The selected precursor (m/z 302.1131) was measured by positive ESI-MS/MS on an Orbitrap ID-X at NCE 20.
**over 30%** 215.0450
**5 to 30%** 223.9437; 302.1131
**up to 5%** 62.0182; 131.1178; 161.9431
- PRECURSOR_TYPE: [M+H]+
- Possible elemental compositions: C13H17F2N3OS (-0.7 ppm), C16H16FN3S (+3.1 ppm), C9H24N3O2PS2 (+3.5 ppm); 17 CHNOPSFCl formulas within 5 ppm
- Formula: C13H17F2N3OS
- Can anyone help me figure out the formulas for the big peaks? 215.0450 C9H9F2N2S+; 131.1178 C6H15N2O+
- Structure, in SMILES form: Fc1cc(F)cc(NC(=S)NCCN2CCOCC2)c1
- Can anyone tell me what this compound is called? 1-(3,5-difluorophenyl)-3-[2-(morpholin-4-yl)ethyl]thiourea
